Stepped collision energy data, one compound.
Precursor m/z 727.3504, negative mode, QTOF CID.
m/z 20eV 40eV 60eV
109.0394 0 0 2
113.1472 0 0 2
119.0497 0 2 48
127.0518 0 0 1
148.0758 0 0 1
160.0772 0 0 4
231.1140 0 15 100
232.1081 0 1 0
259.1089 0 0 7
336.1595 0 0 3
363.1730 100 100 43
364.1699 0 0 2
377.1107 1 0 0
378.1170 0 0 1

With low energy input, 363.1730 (C22H23N2O3-) is the prominent product ion; with high energy input, 231.1140 (C13H15N2O2-) is.
Which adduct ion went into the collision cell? [2M-H]-. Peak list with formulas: 363.1730 C22H23N2O3-, 231.1140 C13H15N2O2-, 119.0497 C8H7O-. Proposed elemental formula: C22H24N2O3. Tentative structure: Cc1ccc(CN2C(=O)CCC2C(=O)N2CCc3cc(O)ccc3C2)cc1.
